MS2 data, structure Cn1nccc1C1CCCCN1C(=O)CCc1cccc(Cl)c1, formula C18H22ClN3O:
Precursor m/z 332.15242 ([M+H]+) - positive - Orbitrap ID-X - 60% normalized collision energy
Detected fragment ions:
56.04922 86 C3H6N+
70.06479 52 C4H8N+
83.06002 567 C4H7N2+
84.08040 999 C5H10N+
95.06001 88 C5H7N2+
103.05388 42 C8H7+
139.03063 174 C8H8Cl+
149.10710 119 C9H13N2+
